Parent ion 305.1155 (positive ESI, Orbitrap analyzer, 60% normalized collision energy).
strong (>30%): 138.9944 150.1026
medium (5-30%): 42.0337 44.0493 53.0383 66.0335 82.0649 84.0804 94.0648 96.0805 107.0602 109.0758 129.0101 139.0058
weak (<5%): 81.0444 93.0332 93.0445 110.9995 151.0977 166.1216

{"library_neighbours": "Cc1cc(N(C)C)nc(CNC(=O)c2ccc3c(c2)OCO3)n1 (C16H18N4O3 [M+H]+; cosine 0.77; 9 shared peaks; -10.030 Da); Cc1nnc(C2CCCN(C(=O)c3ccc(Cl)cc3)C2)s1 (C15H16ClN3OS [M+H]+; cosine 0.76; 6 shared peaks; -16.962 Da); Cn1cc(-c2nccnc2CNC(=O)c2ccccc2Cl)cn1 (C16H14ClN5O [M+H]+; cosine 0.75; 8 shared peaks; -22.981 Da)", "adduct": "[M+H]+", "candidate_formulas": "C9H18F2N2O7 (+0.1 ppm), C10H22FO7P (-1.6 ppm), C15H17ClN4O (-2.8 ppm), C10H14F2N6O3 (-4.3 ppm); 30 CHNOPSFCl formulas within 5 ppm", "formula": "C15H17ClN4O", "smiles": "Cc1cc(N(C)C)nc(CNC(=O)c2cccc(Cl)c2)n1"}
